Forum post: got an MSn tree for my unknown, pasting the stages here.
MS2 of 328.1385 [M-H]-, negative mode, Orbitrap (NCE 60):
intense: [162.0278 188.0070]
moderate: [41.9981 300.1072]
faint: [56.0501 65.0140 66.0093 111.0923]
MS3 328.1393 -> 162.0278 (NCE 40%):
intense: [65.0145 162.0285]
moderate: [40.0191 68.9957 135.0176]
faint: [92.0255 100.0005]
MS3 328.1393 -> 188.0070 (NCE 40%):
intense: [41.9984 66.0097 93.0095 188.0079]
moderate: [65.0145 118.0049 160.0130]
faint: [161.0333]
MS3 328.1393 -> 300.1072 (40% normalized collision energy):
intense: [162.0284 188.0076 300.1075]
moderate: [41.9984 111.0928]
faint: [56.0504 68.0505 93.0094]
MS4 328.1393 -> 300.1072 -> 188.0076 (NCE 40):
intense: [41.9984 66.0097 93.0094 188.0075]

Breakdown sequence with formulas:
C14H17F3N5O- -(C9H14N2O)-> C5H3F3N3-
C14H17F3N5O- -(C8H16N2)-> C6HF3N3O-
C14H17F3N5O- -(C2H4)-> C12H13F3N5O- -(C6H12N2)-> C6HF3N3O-
1. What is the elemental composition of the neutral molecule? C14H18F3N5O
2. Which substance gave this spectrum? 4-cyclobutyl-N-[6-(trifluoromethyl)pyrimidin-4-yl]piperazine-1-carboxamide
3. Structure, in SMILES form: C1CC(N2CCN(C(=O)Nc3cc(C(F)(F)F)ncn3)CC2)C1
